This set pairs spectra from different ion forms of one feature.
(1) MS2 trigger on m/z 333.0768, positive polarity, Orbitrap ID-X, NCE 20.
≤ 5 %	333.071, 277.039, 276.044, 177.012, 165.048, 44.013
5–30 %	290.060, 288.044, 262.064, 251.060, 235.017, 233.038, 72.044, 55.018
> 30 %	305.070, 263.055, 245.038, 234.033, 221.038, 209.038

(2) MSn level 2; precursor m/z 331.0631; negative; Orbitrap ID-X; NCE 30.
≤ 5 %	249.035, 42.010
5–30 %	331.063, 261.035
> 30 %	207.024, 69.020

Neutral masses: 332.0695 from 333.0768 as [M+H]+; 332.0704 from 331.0631 as [M-H]-.
Empirical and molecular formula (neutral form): C13H12N6O3S. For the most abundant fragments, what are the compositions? from the [M+H]+ precursor, 245.038 C12H9N2O2S+; 235.017 C10H7N2O3S+; 221.038 C10H9N2O2S+; 209.038 C9H9N2O2S+; 72.044 C3H6NO+. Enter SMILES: COC(=O)c1ccc2nc(NC(=O)CCn3cnnn3)sc2c1.
